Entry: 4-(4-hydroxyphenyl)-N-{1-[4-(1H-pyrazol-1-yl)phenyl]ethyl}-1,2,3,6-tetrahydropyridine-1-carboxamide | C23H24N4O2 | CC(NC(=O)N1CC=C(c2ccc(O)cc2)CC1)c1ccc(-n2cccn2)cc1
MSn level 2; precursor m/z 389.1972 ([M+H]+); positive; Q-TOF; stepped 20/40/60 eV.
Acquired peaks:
103.0547/4 C8H7+; 130.0661/5 C9H8N+; 144.0815/9 C10H10N+; 145.0748/7 C9H9N2+; 171.0921/100 C11H11N2+; 202.0872/4 C12H12NO2+; 219.1133/4 C12H15N2O2+; 389.1977/5 C23H25N4O2+.
CCS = 204.4
